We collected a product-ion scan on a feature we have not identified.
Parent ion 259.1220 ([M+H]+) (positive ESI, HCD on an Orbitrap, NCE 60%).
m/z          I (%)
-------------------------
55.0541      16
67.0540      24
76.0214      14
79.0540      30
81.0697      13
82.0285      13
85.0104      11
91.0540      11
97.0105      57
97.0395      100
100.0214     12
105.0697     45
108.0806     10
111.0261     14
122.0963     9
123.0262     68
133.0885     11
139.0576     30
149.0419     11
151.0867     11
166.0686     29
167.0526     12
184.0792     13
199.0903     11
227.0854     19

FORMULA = C10H18N4O2S
CLASS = Organoheterocyclic compounds > Biotin and derivatives
SMILES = NNC(=O)CCCCC1SCC2NC(=O)NC21
